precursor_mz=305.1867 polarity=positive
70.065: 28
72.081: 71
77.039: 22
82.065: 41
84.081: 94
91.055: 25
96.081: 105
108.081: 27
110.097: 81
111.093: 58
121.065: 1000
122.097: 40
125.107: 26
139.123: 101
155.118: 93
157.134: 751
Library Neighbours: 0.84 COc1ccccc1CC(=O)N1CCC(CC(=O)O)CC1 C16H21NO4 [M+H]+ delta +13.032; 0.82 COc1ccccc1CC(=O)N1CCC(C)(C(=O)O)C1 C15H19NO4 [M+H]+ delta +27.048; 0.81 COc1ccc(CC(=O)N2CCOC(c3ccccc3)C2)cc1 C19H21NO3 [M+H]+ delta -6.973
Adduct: [M+H]+
Neutral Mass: 304.1787
Candidate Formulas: C10H24N8OS (+0.1 ppm), C14H25FN2O4 (-1.4 ppm), C17H24N2O3 (+2.4 ppm), C14H28N2O3S (-8.7 ppm), C12H22F2N6O (-9.5 ppm); 15 CHNOPSFCl formulas within 10 ppm
Formula: C17H24N2O3
Precursor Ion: C17H25N2O3+
Groups: amide; alcohol; methoxy; tertiary amine; benzene ring; piperazine; pyrrolidine
Smiles: COc1ccc(CC(=O)N2CC3CCCN3CC2CO)cc1
Instrument: Bruker timsTOF Pro 2
Collision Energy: 40 eV
Ccs: 170.9
